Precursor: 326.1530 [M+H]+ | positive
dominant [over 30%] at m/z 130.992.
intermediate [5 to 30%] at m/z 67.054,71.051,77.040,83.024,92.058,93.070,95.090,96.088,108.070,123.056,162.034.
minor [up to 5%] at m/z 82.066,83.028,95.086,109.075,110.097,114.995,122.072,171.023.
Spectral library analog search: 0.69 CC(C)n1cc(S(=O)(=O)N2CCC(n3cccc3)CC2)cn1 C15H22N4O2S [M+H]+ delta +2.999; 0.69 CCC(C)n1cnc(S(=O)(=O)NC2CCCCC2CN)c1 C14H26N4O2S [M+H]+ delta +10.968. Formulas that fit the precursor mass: C15H23N3O3S (-0.9 ppm), C12H21F2N3O5 (+2.4 ppm), C16H24NO4P (+4.4 ppm), C11H19N9OS (+7.4 ppm), C18H19N3O3 (+9.5 ppm); 39 CHNOPSFCl formulas within 10 ppm. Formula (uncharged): C15H23N3O3S. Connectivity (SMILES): CN(C(C1CC1)C1CC1)S(=O)(=O)c1cnn(C2CCOC2)c1. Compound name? N-(dicyclopropylmethyl)-N-methyl-1-(oxolan-3-yl)-1H-pyrazole-4-sulfonamide. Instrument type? Bruker timsTOF Pro 2. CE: 60 eV. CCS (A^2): 178.5.
